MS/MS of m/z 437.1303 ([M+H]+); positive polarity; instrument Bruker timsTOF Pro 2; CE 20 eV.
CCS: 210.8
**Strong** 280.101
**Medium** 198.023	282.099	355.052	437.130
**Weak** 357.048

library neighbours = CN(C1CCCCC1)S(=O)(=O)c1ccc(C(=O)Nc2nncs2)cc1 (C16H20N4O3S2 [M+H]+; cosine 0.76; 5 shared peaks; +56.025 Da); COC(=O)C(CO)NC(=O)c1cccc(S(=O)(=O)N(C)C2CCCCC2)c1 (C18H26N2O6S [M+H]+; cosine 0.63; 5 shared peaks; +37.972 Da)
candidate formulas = C21H25ClN2O4S (+1.5 ppm), C16H25FN4O5S2 (-4.6 ppm), C15H25Cl2F3N4O3 (-5.9 ppm), C24H21ClN2O4 (+9.3 ppm); 267 CHNOPSFCl formulas within 10 ppm
formula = C21H25ClN2O4S
groups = amide, methoxy, sulfonamide, benzene ring, aryl chloride
smiles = COc1ccc(Cl)cc1NC(=O)c1cccc(S(=O)(=O)N(C)C2CCCCC2)c1
